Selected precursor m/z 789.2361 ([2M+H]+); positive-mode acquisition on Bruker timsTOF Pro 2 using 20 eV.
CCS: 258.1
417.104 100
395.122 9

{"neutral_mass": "394.1140", "formula": "C19H17F3N2O4"}
